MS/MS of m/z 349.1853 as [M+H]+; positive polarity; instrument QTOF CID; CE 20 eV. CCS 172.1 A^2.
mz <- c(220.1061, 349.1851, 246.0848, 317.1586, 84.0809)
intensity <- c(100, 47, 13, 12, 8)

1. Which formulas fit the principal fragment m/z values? 317.1586 C14H20F3N4O+; 246.0848 C10H11F3N3O+; 220.1061 C9H13F3N3+; 84.0809 C5H10N+
2. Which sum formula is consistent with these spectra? C15H23F3N4O2
3. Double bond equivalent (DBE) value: 5
4. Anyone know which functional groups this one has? methoxy; urea; piperidine; pyrazole; trifluoromethyl
5. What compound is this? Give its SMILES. CCC(COC)NC(=O)N1CCC(n2ccc(C(F)(F)F)n2)CC1
